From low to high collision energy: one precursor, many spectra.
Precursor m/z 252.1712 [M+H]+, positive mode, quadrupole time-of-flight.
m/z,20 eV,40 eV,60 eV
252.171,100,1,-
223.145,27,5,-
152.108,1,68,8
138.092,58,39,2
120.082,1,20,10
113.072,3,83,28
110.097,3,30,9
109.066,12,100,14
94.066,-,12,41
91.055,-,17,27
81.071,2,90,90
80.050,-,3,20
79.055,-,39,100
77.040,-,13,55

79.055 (C6H7+) becomes the base peak at high energy, while 252.171 (C13H22N3O2+) holds that role at low energy.
FRAGMENTS	223.145 C12H19N2O2+, 152.108 C9H14NO+, 138.092 C8H12NO+, 120.082 C8H10N+, 113.072 C5H9N2O+, 110.097 C7H12N+, 109.066 C7H9O+, 94.066 C6H8N+
FORMULA	C13H21N3O2
SMILES	CC1C(=O)NCCN1C(=O)C1CC12CCNCC2
